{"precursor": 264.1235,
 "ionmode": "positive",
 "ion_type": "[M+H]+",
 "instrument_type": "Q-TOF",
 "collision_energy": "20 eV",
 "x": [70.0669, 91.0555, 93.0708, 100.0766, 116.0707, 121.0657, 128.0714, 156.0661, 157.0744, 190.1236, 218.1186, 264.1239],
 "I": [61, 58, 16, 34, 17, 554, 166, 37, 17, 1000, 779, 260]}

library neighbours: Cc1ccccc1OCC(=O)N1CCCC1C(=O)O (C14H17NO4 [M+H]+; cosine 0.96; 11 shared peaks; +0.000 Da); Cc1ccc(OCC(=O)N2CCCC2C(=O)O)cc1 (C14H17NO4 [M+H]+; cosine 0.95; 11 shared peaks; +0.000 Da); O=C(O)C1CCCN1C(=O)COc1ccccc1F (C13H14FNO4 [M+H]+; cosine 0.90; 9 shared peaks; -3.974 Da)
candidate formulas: C14H17NO4 (+1.8 ppm), C9H18ClN5O2 (+5.0 ppm), C12H22FNS2 (-5.9 ppm); 14 CHNOPSFCl formulas within 10 ppm
formula: C14H17NO4
precursor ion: C14H18NO4+
fragments: 218.1186 C13H16NO2+; 190.1236 C12H16NO+; 128.0714 C6H10NO2+; 121.0657 C8H9O+; 70.0669 C4H8N+
diagnostic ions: 70.0669 = pyrrolinium (proline/pyrrolidine immonium)
groups: carboxylic acid; amide; benzene ring; pyrrolidine
smiles: Cc1cccc(OCC(=O)N2CCCC2C(=O)O)c1
